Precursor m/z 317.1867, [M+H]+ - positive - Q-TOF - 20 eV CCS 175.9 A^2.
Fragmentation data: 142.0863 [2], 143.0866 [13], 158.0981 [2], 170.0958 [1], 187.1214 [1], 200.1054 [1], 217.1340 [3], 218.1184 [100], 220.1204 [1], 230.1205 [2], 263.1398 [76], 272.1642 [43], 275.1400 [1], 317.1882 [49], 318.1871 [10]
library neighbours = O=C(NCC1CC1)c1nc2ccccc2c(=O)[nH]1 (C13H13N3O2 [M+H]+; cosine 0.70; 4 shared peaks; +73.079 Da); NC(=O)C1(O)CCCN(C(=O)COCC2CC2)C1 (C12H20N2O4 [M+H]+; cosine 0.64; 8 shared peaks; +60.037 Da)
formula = C18H24N2O3
neutral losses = CH3NO (formamide (or NH3 + CO)) to 272.1642
name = 1-[2-(cyclopropylmethoxy)acetyl]-4-phenylpiperidine-4-carboxamide
smiles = NC(=O)C1(c2ccccc2)CCN(C(=O)COCC2CC2)CC1
